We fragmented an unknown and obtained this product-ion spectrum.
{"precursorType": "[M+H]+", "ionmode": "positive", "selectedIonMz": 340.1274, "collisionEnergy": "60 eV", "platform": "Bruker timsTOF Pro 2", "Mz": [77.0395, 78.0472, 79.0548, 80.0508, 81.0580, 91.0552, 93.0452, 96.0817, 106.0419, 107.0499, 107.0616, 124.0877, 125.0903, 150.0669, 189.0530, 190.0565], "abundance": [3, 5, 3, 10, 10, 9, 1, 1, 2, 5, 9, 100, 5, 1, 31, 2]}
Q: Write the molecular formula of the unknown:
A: C16H16F3N3O2
Q: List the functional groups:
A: amide; benzene ring; trifluoromethyl
Q: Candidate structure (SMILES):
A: N(C(=O)Cc1cccc(OCC(F)(F)F)c1)c1cc(C)c(C)nn1
Q: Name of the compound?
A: N-(5,6-dimethylpyridazin-3-yl)-2-[3-(2,2,2-trifluoroethoxy)phenyl]acetamide
